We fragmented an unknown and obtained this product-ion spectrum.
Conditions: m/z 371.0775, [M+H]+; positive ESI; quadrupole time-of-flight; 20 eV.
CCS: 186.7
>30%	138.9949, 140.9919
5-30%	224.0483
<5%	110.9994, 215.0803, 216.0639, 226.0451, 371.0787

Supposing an [M+H]+ ion, M works out to 371.0775 - 1.0073 = 370.0702 Da.
165 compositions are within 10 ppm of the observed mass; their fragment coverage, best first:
C12H11F5N4O4 +0.5 ppm, 100%
C10H8F2N10O4 +1.1 ppm, 100%
C17H14ClF3N2O2 +1.7 ppm, 100%
Product-ion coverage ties C17H14ClF3N2O2 with C12H11F5N4O4; formula assigned as C17H14ClF3N2O2 (+1.7 ppm, RDBE 10).
Candidate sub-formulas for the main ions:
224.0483 C11H11ClNO2+, loss of C6H4F3N
216.0639 C10H9F3NO+, loss of C7H6ClNO
138.9949 C7H4ClO+, loss of C10H11F3N2O
Record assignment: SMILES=O=C(CCCNC(=O)c1ccc(Cl)cc1)Nc1ccc(F)c(F)c1F; formula=C17H14ClF3N2O2
